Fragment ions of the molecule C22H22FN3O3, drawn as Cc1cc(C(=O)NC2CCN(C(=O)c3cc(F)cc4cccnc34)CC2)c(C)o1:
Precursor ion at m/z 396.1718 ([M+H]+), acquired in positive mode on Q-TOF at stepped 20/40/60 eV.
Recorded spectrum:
81.0336   0.03 C5H5O+
123.0446   0.63 C7H7O2+
126.0345   0.04
146.0406   0.28 C9H5FN+
174.0359   0.71 C10H5FNO+
256.1256   0.03 C15H15FN3+
257.1093   0.03 C15H14FN2O+
300.1142   0.03 C16H15FN3O2+
396.1725   1.00 C22H23FN3O3+
